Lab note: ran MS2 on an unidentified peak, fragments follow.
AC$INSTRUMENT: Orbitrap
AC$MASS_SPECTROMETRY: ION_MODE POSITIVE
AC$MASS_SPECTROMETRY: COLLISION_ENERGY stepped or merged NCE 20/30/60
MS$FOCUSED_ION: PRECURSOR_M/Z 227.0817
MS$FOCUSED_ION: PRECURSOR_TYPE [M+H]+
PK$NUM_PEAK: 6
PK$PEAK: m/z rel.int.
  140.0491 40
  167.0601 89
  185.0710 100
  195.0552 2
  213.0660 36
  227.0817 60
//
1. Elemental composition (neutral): C13H10N2O2
2. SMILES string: COC(=O)c1nccc2c1[nH]c1ccccc12
3. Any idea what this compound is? Methyl 9H-pyrido(3,4-b)indole-1-carboxylate
